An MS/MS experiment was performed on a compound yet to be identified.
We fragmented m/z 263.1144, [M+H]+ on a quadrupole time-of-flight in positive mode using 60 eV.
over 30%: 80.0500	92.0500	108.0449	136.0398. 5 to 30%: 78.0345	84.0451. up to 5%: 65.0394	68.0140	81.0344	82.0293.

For [M+H]+ the neutral molecule weighs 263.1144 - 1.0073 = 262.1071.
A 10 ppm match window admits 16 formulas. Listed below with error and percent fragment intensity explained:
C12H14N4O3 +2.0 ppm, 100%
C9H15FN4O4 -2.3 ppm, 81%
C7H15ClN8O +5.3 ppm, 100%
Coverage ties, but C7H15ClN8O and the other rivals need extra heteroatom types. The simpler C12H14N4O3 is right (+2.0 ppm; RDBE 8).
Working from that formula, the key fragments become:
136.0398 C7H6NO2+, loss of C5H9N3O
108.0449 C6H6NO+, loss of C6H9N3O2
92.0500 C6H6N+, loss of C6H9N3O3
80.0500 C5H6N+, loss of C7H9N3O3
78.0345 C5H4N+, loss of C7H11N3O3
Structure: o1nc(CN(C)C(=O)c2cncc(C)c2O)nc1C (C12H14N4O3).
